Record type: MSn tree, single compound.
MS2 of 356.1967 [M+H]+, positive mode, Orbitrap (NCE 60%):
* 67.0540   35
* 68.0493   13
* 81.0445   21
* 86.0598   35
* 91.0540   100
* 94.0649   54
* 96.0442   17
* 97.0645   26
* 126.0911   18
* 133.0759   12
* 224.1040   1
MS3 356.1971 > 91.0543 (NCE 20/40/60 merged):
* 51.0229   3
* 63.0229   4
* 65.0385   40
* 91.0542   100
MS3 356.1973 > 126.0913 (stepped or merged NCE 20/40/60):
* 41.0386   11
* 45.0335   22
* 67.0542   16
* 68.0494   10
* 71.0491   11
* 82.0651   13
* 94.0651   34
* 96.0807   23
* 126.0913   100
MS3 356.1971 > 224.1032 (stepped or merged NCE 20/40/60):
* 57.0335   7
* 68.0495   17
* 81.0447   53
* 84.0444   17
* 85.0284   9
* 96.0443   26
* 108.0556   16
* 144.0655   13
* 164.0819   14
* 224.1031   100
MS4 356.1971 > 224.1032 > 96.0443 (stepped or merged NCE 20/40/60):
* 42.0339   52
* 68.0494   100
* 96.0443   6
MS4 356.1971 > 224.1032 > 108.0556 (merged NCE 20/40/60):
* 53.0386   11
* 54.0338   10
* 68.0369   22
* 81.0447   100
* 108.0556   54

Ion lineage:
C20H26N3O3+ -(C13H19N3O3)-> C7H7+
C20H26N3O3+ -(C13H14N2O2)-> C7H12NO+
Formula	C20H25N3O3
Smiles	n1cccc(OCC2CC(OC)CN2CC(=O)NCc2ccccc2)c1
